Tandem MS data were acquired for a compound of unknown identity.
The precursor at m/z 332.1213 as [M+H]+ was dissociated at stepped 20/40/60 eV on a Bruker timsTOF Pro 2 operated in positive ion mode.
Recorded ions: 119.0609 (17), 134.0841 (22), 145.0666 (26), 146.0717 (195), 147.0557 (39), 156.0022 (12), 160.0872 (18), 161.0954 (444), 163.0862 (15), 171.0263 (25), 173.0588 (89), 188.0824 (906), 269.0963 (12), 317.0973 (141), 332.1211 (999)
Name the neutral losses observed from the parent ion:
CH3 (a methyl radical) to 317.0973
Formula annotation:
C17H15F2N3O2
Identify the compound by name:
N-(1,2-dimethyl-1H-1,3-benzodiazol-5-yl)-3,6-difluoro-2-methoxybenzamide
Inferred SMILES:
COc1c(F)ccc(F)c1C(=O)Nc1ccc2c(c1)nc(C)n2C
